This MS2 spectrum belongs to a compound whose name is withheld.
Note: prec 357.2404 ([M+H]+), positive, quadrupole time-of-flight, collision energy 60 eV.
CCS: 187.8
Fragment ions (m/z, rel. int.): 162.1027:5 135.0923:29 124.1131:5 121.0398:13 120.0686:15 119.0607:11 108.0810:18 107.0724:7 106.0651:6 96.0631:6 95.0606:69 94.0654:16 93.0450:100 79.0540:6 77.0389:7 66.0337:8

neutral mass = 356.2325
precursor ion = C19H29N6O+
fragments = 135.0923 C8H11N2+; 95.0606 C5H7N2+; 93.0450 C5H5N2+
formula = C19H28N6O
rdbe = 9
groups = amide; tertiary amine; piperidine; pyrazole
smiles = CCN1CCCC(CN(C)C(=O)c2cnc(C)cn2)C1c1cnn(C)c1
